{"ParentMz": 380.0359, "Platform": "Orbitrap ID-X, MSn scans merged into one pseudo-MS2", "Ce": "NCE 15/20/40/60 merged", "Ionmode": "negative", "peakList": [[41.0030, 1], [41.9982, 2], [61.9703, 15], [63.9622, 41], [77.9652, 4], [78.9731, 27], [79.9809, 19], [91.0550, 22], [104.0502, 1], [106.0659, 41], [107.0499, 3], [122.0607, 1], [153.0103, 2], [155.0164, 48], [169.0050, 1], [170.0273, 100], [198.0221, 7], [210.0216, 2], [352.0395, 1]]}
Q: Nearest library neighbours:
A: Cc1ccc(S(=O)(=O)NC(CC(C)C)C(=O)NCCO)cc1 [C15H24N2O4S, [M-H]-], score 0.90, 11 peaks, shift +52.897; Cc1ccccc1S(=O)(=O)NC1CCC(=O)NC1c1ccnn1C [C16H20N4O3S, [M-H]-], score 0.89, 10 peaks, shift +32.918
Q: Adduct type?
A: [M-H]-
Q: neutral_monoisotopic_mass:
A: 381.0438
Q: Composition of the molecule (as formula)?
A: C17H16ClNO5S
Q: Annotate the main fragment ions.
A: 198.0221 C8H8NO3S-, 170.0273 C7H8NO2S-, 155.0164 C7H7O2S-, 91.0550 C7H7-, 79.9809 H2NO2S-, 78.9731 HNO2S-, 63.9622 O2S-, 61.9703 NOS-
Q: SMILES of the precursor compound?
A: Cc1ccc(S(=O)(=O)NCC(=O)OCC(=O)c2ccccc2Cl)cc1
